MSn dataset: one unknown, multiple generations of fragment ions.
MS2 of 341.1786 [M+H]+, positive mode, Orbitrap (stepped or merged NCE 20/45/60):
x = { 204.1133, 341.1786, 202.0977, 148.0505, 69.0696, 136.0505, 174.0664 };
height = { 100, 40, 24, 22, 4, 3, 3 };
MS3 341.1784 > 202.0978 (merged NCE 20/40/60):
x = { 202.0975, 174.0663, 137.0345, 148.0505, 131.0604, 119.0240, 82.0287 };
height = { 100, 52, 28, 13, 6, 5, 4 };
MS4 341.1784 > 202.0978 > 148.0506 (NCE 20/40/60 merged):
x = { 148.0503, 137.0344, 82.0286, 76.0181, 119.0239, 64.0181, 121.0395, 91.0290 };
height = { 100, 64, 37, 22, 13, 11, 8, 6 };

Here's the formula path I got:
C16H23F2N4O2+ -(C5H11F2NO)-> C11H12N3O+ -(C4H6)-> C7H6N3O+
{"formula": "C16H22F2N4O2", "smiles": "C1(F)(F)COCCN(C(=O)Nc2ccc(N3CCCCC3)nc2)C1"}
